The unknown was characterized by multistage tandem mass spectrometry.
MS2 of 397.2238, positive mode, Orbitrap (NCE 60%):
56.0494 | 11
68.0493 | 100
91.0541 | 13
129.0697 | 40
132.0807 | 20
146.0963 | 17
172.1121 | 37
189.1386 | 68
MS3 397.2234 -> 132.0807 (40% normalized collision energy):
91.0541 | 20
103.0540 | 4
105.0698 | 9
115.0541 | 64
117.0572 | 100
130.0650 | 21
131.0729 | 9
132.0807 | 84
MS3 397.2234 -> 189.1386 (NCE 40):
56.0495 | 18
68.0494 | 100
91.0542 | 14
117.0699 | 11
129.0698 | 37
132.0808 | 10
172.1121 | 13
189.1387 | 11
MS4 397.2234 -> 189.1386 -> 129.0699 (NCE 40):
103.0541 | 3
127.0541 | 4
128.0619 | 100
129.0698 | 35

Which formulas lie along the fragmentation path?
C22H29N4O3+ -(C13H19N3O3)-> C9H10N+
C22H29N4O3+ -(C10H12N2O3)-> C12H17N2+ -(C2H8N2)-> C10H9+
Question: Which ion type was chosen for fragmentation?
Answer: [M+H]+
Question: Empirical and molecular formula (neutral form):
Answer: C22H28N4O3
Question: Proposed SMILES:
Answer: CC(C(=O)N1CCN(C(=O)c2ccco2)CC1)N1CC(N)C(c2ccccc2)C1
